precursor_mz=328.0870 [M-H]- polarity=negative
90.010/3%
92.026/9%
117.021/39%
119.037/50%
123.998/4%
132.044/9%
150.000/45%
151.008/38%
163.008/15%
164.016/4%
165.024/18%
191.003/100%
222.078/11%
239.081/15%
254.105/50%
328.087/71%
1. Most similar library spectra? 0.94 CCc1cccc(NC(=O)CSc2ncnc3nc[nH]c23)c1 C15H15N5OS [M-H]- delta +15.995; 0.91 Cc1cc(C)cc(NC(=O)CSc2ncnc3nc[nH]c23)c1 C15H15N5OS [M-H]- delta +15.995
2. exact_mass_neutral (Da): 329.0946
3. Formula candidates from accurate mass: C15H15N5O2S (-1.1 ppm), C13H9F2N9 (-1.9 ppm), C12H21F2NO3S2 (+3.6 ppm), C12H13F6N3O (-6.1 ppm), C10H21FN3O4PS (-9.6 ppm); 58 CHNOPSFCl formulas within 10 ppm
4. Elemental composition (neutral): C15H15N5O2S
5. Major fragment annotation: 191.003 C7H3N4OS-; 165.024 C6H5N4S-; 151.008 C5H3N4S-; 119.037 C5H3N4-; 117.021 C5HN4-
6. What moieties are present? amide; methoxy; thioether; benzene ring; imidazole; pyrimidine
7. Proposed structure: COc1ccc(C)cc1NC(=O)CSc1ncnc2[nH]cnc12
8. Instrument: Bruker timsTOF Pro 2
9. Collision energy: stepped 20/40/60 eV
10. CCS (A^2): 174.0
